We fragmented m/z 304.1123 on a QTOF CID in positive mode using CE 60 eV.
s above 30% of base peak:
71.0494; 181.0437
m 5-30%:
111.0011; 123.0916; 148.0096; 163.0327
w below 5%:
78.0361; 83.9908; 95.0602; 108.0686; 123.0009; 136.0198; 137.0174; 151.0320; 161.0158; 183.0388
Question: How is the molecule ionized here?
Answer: [M+H]+
Question: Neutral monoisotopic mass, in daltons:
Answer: 303.1041
Question: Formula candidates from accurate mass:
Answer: C15H17N3O2S (+2.9 ppm), C14H19ClFNO3 (+4.2 ppm), C11H17N3O7 (-5.4 ppm), C8H17F3N5O2P (-7.2 ppm), C10H15F2N7S (-9.1 ppm); 44 CHNOPSFCl formulas within 10 ppm
Question: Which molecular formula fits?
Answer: C15H17N3O2S
Question: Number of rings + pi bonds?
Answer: 9
Question: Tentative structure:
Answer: CCN(C(=O)c1csc(C2CCCO2)n1)c1ccncc1
